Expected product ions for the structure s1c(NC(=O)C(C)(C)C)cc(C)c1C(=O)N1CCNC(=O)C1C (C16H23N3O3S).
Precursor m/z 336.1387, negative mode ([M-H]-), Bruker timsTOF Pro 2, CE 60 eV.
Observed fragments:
mz_array = [70.9964,99.9863,106.0300,110.0073,111.0153,124.0768,196.0312,211.0540]
intensity_array = [20,22,100,13,74,38,42,17]
Ion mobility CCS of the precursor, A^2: 188.3
